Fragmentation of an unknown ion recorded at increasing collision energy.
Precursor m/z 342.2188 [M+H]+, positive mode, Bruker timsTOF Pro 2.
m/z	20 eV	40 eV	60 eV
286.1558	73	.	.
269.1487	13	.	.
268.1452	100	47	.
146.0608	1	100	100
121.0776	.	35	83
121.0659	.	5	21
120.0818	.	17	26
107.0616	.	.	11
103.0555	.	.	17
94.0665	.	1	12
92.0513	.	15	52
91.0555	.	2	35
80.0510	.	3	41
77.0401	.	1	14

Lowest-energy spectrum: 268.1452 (C16H18N3O+) on top. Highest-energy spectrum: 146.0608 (C9H8NO+) on top.
Neutral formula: C20H27N3O2. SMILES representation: CN(Cc1ccncc1)C(=O)NCc1cccc(COC(C)(C)C)c1. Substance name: 1-({3-[(tert-butoxy)methyl]phenyl}methyl)-3-methyl-3-[(pyridin-4-yl)methyl]urea.
